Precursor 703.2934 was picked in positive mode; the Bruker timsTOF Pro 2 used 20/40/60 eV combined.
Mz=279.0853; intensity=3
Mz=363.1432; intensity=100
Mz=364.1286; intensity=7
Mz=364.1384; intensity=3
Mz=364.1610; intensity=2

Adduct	[2M+Na]+
Formula	C18H20N4O3
Fragments	363.1432 C18H20N4NaO3+
Smiles	CN(Cc1nc2ccccc2c(=O)[nH]1)C(=O)C1CC(=O)N(C2CC2)C1
